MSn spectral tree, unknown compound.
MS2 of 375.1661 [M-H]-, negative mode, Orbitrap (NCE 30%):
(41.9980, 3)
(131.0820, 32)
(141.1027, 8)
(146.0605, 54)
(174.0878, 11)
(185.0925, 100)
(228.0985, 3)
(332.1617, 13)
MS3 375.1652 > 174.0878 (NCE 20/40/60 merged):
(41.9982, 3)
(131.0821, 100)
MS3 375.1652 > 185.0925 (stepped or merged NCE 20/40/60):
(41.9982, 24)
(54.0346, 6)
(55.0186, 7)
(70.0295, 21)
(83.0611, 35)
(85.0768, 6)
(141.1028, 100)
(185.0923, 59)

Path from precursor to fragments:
C18H23N4O5- -(C12H11NO2)-> C6H12N3O3-
C18H23N4O5- -(C10H10N2O2)-> C8H13N2O3-
Formula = C18H24N4O5
Smiles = C(CNC(N)=O)CC(NC(=O)CCn1ccc2cccc(OC)c21)C(=O)O
